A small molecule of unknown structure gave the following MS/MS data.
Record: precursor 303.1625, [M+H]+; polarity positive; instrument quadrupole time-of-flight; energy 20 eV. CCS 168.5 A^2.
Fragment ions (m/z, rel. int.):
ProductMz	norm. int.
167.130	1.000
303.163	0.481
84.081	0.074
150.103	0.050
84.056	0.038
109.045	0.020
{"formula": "C16H19FN4O", "smiles": "Cc1nc(C2CCCCN2C(=O)Cc2ccccc2F)n[nH]1"}
